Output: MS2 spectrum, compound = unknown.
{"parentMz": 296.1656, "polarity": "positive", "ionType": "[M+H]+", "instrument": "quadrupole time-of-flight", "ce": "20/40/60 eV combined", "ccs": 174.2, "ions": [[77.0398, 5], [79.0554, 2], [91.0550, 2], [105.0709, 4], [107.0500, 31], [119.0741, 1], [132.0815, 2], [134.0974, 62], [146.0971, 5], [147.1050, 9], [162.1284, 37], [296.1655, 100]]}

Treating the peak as [M+H]+ leaves a neutral of 296.1656 - 1.0073 = 295.1583 Da.
10 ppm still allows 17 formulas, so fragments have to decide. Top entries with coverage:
C16H22FNO3 -0.2 ppm, 100%
C19H21NO2 +3.7 ppm, 100%
C14H22ClN5 +6.6 ppm, 100%
C16H25NO2S -7.7 ppm, 100%
C12H18FN7O +8.9 ppm, 100%
Peak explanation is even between C19H21NO2 and C14H22ClN5. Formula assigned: C19H21NO2 (+3.7 ppm, RDBE 10).
Main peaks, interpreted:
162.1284 C11H16N+, loss of C8H6O2
147.1050 C10H13N+, loss of C9H9O2
146.0971 C10H12N+, loss of C9H10O2
134.0974 C9H12N+, loss of C10H10O2
107.0500 C7H7O+, loss of C12H15NO; hydroxybenzyl
105.0709 C8H9+, loss of C11H13NO2
77.0398 C6H5+, loss of C13H17NO2; phenyl
Q: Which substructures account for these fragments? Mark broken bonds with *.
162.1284 *N1CCCc2c(C)cc(C)cc21
107.0500 *Cc1ccc(O)cc1
105.0709 *c1cc(C)cc(C)c1*
77.0398 *c1ccc(*)cc1
This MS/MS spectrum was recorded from Cc1cc(C)c2c(c1)N(C(=O)Cc1ccc(O)cc1)CCC2, which has the formula C19H21NO2.
